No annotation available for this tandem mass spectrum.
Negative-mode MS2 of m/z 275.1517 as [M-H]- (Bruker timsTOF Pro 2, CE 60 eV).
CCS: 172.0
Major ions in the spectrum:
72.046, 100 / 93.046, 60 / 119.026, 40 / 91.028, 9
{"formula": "C14H20N4O2", "smiles": "CC(=O)N(C)C1CCN(C(=O)Nc2ccncc2)CC1"}
